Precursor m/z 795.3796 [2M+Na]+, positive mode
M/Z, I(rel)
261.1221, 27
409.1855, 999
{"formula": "C20H26N4O4", "rdbe": "10", "smiles": "COc1ccc(-c2noc(CCCC(=O)N3CCN(C)C(=O)C3(C)C)n2)cc1", "name": "4-{4-[3-(4-methoxyphenyl)-1,2,4-oxadiazol-5-yl]butanoyl}-1,3,3-trimethylpiperazin-2-one", "instrument": "Bruker timsTOF Pro 2", "collision_energy": "stepped 20/40/60 eV", "ccs": "275.8"}
